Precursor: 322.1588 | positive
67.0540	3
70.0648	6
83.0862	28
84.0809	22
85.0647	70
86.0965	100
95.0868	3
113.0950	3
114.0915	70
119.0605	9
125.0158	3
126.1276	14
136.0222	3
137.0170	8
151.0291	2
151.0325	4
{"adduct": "[M+H]+", "formula": "C16H23N3O2S", "fragments": "114.0915 C6H12NO+, 86.0965 C5H12N+, 85.0647 C5H9O+, 84.0809 C5H10N+, 83.0862 C6H11+", "smiles": "CCN(Cc1nc(-c2ccsc2)no1)C1CCOC(C)(C)C1", "instrument": "Bruker timsTOF Pro 2", "collision_energy": "60 eV", "ccs": "180.8"}
